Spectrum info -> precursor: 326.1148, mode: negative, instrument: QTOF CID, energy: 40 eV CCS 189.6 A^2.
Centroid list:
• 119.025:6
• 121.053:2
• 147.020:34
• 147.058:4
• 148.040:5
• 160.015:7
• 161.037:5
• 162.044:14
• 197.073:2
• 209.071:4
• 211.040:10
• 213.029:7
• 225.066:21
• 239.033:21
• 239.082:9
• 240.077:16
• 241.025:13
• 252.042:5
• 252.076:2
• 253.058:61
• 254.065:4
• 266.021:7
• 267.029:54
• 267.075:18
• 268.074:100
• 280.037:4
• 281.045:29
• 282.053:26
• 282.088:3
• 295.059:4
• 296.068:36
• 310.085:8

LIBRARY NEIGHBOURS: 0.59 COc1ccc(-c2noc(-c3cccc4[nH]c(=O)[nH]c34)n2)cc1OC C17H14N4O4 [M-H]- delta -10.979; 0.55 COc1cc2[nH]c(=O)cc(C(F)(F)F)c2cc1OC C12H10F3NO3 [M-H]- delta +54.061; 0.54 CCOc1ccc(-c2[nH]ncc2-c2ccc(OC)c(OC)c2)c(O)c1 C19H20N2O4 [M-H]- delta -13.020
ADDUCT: [M-H]-
FORMULA: C17H17N3O4
PRECURSOR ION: C17H16N3O4-
FRAGMENTS: 296.068 C15H10N3O4-; 282.053 C14H8N3O4-; 281.045 C14H7N3O4-; 268.074 C14H10N3O3-; 147.020 C7H3N2O2-
GROUPS: methoxy, benzene ring, pyridine
SMILES: CCc1cc(-c2nc(-c3ccc(OC)c(OC)c3)no2)cc(=O)[nH]1
